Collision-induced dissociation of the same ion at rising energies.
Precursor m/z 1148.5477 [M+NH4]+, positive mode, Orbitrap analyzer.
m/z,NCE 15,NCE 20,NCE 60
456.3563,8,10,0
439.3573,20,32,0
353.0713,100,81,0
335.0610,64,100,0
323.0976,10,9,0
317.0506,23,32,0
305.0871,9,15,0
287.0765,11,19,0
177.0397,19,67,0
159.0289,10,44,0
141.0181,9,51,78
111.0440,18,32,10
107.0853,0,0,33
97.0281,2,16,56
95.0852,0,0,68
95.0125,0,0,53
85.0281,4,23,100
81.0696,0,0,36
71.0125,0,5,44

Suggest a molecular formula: C54H82O25
Annotation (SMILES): O1C(OC2C(OC3CCC4(C)C(CCC5(C)C4CC=C4C6CC(C)(C(=O)O)CCC6(C)CCC45C)C3(C)C)OC(C(=O)O)C(O)C2O)C(OC2OC(C(=O)O)C(O)C(O)C2OC2OC(C)C(O)C(O)C2O)C(O)C(O)C1C(=O)O
